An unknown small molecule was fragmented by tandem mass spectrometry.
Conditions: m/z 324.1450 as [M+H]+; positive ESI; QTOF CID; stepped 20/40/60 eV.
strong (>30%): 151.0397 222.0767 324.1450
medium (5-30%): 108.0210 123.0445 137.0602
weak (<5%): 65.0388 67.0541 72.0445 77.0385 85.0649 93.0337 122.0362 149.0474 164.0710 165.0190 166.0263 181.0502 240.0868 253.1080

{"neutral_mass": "323.1369", "precursor_ion": "C16H22NO6+", "fragments": "222.0767 C11H12NO4+; 151.0397 C8H7O3+; 123.0445 C7H7O2+", "diagnostic_ions": "77.0385 = phenyl", "formula": "C16H21NO6", "rdbe": "7", "groups": "ester; amide; methoxy; benzene ring", "smiles": "CNC(=O)COc1ccc(C(=O)OCC2(C)COC2)cc1OC"}
